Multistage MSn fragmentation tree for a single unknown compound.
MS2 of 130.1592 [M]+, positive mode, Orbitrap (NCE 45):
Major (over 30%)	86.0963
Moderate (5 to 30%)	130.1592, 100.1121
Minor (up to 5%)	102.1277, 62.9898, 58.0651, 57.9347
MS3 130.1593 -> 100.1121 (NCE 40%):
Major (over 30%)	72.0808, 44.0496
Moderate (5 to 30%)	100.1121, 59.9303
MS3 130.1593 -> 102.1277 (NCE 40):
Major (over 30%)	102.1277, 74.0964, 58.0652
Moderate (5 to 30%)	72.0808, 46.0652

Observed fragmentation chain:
C8H20N+ -(C2H6)-> C6H14N+
C8H20N+ -(C2H4)-> C6H16N+
What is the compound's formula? C8H20N+. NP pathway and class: Fatty acids; Fatty acyls; Hydrocarbons. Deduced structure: CC[N+](CC)(CC)CC. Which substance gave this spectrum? Tetraethylammonium. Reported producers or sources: Allium sativum.
